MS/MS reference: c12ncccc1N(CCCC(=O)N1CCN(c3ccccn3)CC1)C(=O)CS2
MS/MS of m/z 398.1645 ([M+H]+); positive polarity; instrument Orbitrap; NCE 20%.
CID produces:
INTENSE (>30%): 398.1648 [C20H24N5O2S+]. MODERATE (5-30%): 235.0538 [C11H11N2O2S+], 164.1183 [C9H14N3+], 232.1448 [C13H18N3O+]. FAINT (<5%): 207.0588 [C10H11N2OS+].
